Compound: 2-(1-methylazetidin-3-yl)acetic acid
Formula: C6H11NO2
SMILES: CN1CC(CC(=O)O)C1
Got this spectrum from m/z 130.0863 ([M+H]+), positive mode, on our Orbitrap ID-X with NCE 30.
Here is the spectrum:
MAJOR, 30-100%: 44.0493 [C2H6N+]. MODERATE, 5-30%: 55.0540 [C4H7+] 84.0805 [C5H10N+] 99.0438 [C5H7O2+] 112.0754 [C6H10NO+] 130.0860 [C6H12NO2+]. MINOR, 0-5%: 42.0337 [C2H4N+] 43.0177 [C2H3O+] 55.0176 [C3H3O+] 71.0488 [C4H7O+] 82.0648 [C5H8N+] 83.0488 [C5H7O+].
